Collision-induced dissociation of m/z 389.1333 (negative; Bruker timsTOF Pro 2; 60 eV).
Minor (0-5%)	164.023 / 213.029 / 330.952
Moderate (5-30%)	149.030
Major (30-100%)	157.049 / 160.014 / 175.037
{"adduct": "[M+HCOO]-", "formula": "C16H19F3N2O3", "fragments": "160.014 C7H3F3O-", "rdbe": "7", "smiles": "c1(CNC(=O)NC2CC3CCC2O3)ccc(OC)cc1C(F)(F)F", "name": "1-{[4-methoxy-2-(trifluoromethyl)phenyl]methyl}-3-[(1S,2R,4R)-7-oxabicyclo[2.2.1]heptan-2-yl]urea"}
